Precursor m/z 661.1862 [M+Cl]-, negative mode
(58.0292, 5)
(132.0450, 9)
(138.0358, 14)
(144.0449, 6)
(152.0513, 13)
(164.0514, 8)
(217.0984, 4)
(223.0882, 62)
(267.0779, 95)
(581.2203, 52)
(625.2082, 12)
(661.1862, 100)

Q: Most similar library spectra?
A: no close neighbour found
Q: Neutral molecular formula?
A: C31H32F2N4O8
Q: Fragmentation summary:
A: 581.2203 C30H31F2N4O6-; 267.0779 C15H11N2O3-; 223.0882 C14H11N2O-; 152.0513 C8H7FNO-; 138.0358 C7H5FNO-
Q: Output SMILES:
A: c1(C(=O)O)cn(C2CC2)c2cc(N3CCC(O)(COc4ccc(N5CC(CNC(C)=O)OC5=O)cc4F)CC3)c(F)cc2c1=O
Q: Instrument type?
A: Orbitrap ID-X
Q: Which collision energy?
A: stepped or merged NCE 20/30/60
